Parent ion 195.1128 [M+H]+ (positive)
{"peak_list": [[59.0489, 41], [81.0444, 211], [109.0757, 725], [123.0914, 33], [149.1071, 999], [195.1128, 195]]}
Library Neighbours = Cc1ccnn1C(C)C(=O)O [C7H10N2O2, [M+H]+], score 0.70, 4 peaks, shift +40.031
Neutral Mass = 194.1055
Formula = C10H14N2O2
Fragments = 149.1071 C9H13N2+; 123.0914 C7H11N2+; 109.0757 C6H9N2+; 81.0444 C4H5N2+; 59.0489 C3H7O+
Neutral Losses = CH2O2 (formic acid (or H2O + CO)) to 149.1071
Smiles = CC(C)(C(=O)O)n1ccc(C2CC2)n1
Instrument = Orbitrap ID-X
Collision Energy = 30% (normalized)
